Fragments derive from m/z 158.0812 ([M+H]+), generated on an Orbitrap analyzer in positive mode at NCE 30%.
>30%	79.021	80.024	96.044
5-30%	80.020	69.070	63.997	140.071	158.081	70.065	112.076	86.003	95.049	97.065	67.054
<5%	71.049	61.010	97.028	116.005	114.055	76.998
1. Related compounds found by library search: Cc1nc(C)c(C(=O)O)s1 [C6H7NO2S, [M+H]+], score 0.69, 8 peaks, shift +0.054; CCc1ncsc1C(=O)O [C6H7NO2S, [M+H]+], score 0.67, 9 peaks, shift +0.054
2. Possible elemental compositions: C7H11NO3 (+0.2 ppm)
3. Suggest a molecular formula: C7H11NO3
4. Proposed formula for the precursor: C7H12NO3+
5. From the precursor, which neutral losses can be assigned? H2O (water) to 140.071, CH2O2 (formic acid (or H2O + CO)) to 112.076
6. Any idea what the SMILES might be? O=C(O)CC1CCC(=O)NC1
